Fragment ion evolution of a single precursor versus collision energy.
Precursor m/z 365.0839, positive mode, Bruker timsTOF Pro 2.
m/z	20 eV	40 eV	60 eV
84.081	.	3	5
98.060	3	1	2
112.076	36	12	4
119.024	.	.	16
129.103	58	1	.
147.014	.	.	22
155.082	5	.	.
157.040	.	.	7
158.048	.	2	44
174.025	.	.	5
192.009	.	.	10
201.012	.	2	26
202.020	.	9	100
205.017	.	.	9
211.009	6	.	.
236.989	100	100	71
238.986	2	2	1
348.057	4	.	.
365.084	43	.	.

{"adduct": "[M+H]+", "fragments": "236.989 C10H6ClN2OS+; 201.012 C10H5N2OS+; 129.103 C6H13N2O+; 119.024 C6H3N2O+; 112.076 C6H10NO+", "formula": "C16H17ClN4O2S", "smiles": "CN(C(=O)Nc1ccc(-c2ccc(Cl)s2)nc1)C1CC(C(N)=O)C1", "name": "(1s,3s)-3-({[6-(5-chlorothiophen-2-yl)pyridin-3-yl]carbamoyl}(methyl)amino)cyclobutane-1-carboxamide"}
